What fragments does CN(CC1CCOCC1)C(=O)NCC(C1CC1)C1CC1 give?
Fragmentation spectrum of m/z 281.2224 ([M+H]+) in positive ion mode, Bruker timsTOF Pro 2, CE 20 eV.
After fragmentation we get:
# over 30%
156.1025 [C8H14NO2+] 281.2231 [C16H29N2O2+]
# 5 to 30%
99.0809 [C6H11O+] 130.1231 [C7H16NO+] 185.1287 [C9H17N2O2+]
# up to 5%
82.0655 [C5H8N+]
CCS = 249.6
